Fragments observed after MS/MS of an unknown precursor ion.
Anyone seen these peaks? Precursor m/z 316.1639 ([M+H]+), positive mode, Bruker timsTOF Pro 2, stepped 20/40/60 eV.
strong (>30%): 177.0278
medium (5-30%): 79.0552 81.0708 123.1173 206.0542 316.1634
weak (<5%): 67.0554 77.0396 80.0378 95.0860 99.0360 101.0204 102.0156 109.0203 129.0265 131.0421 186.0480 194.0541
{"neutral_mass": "315.1558", "precursor_ion": "C15H21F3N3O+", "fragments": "177.0278 C6H4F3N2O+; 123.1173 C9H15+; 81.0708 C6H9+", "formula": "C15H20F3N3O", "rdbe": "6", "groups": "amide; pyrazole; trifluoromethyl", "smiles": "CC(C)C1N(C(=O)c2cc(C(F)(F)F)nn2C)CC12CCC2"}
